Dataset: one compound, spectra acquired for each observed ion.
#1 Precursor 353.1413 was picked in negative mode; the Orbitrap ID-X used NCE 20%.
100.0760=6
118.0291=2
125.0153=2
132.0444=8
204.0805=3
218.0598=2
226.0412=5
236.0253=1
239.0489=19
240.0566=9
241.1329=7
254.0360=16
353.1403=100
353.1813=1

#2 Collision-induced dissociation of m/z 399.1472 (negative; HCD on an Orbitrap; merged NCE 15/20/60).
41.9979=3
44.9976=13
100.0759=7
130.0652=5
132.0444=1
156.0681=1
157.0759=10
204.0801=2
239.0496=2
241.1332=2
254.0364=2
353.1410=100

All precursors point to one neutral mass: 354.1486 from 353.1413 as [M-H]-; 354.1490 from 399.1472 as [M+HCOO]-.
{"formula": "C21H23ClN2O", "fragments": "from the [M+HCOO]- precursor, 353.1410 C21H22ClN2O-; 157.0759 C10H9N2-; 130.0652 C9H8N-; 100.0759 C5H10NO-", "smiles": "CC(C)CC(=O)NCC(c1ccccc1Cl)c1c[nH]c2ccccc12"}
